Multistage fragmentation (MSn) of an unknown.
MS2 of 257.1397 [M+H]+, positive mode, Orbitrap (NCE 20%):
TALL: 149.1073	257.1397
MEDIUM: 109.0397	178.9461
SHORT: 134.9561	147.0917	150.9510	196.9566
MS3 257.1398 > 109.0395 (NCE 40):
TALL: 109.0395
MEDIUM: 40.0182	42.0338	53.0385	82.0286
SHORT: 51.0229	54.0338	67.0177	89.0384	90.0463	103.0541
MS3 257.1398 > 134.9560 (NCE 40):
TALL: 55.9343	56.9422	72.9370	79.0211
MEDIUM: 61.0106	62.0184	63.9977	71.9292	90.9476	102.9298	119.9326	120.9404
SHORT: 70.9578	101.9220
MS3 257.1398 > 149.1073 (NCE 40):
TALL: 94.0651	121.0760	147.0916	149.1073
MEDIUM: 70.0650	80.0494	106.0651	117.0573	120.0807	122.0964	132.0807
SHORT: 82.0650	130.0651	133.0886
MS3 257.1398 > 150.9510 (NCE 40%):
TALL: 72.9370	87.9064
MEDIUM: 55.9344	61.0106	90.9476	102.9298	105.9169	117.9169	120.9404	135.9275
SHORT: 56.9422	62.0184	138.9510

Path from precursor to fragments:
C14H17N4O+ -(C9H12N2)-> C5H5N2O+
C14H17N4O+ -(C5H4N2O)-> C9H13N2+
What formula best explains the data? C14H16N4O. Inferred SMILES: Cc1[nH]ncc1C(=O)N1CCCC1c1cccnc1.
